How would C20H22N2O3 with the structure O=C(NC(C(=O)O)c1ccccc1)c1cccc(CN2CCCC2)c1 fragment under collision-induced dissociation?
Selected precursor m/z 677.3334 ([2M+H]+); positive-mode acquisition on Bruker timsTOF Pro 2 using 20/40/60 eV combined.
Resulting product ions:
- 119.050 7 [C8H7O+]
- 188.108 4 [C12H14NO+]
- 205.134 15 [C12H17N2O+]
- 206.118 2
- 339.171 100 [C20H23N2O3+]
Collision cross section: 251.5
